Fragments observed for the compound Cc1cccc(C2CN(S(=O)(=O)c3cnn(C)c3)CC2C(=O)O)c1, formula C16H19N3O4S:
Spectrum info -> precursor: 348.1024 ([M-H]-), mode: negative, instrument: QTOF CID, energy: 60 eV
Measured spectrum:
DOMINANT at m/z 129.071	131.087.
INTERMEDIATE at m/z 77.966	81.046.
MINOR at m/z 145.009.
